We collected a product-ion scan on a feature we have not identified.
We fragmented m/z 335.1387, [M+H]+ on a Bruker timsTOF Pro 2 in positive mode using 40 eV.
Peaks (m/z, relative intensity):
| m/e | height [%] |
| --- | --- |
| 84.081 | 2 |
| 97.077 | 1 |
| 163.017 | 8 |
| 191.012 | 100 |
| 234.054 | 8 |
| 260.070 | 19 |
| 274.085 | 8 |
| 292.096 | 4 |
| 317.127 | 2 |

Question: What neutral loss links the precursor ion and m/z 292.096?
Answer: C2H5N
Question: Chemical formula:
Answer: C15H18F4N2O2
Question: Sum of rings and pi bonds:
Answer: 6
Question: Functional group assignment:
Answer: amide; alcohol; tertiary amine; benzene ring; piperazine; trifluoromethyl; aryl fluoride
Question: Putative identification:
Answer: 1-{4-[4-fluoro-3-(trifluoromethyl)benzoyl]piperazin-1-yl}propan-2-ol
Question: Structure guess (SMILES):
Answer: CC(O)CN1CCN(C(=O)c2ccc(F)c(C(F)(F)F)c2)CC1
